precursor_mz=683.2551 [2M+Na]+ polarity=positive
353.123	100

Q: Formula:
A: C16H18N4O4
Q: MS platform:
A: Bruker timsTOF Pro 2
Q: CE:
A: 20 eV
Q: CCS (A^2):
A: 242.7
